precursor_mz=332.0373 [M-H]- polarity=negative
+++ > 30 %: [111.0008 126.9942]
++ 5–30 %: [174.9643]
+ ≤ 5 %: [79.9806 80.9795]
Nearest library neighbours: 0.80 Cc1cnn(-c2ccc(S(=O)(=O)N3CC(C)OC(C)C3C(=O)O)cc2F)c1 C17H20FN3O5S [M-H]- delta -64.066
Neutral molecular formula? C13H16ClNO5S
Product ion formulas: 174.9643 C6H4ClO2S-, 126.9942 C6H4ClO-, 111.0008 C6H4Cl-
Which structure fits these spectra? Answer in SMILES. CC1CCC(O)CN1S(=O)(=O)c1ccc(C(=O)O)c(Cl)c1
Instrument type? Bruker timsTOF Pro 2
Collision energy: 60 eV
Collision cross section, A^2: 185.4
